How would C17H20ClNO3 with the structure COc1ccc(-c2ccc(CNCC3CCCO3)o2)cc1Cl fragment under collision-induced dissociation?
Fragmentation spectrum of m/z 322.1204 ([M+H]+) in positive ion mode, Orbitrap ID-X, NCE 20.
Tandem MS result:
221.0364:100[C12H10ClO2+] 249.0303:5[C13H10ClO3+] 266.0570:17[C13H13ClNO3+] 322.1175:19
